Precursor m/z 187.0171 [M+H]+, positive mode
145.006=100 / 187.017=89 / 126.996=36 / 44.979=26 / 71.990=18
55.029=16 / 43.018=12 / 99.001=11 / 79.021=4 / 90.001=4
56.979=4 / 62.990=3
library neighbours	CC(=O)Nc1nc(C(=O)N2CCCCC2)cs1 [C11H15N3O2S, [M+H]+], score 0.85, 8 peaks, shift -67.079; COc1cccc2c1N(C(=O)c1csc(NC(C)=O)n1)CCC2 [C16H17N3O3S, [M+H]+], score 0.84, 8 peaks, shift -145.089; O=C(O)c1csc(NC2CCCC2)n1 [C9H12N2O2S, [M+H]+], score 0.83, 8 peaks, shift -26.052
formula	C6H6N2O3S
precursor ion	C6H7N2O3S+
neutral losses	C2H2O (ketene) to 145.006
groups	carboxylic acid; amide; thiazole
smiles	CC(=O)Nc1nc(C(=O)O)cs1
instrument	Orbitrap ID-X, MSn scans merged into one pseudo-MS2
collision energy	merged NCE 20/40/45/60
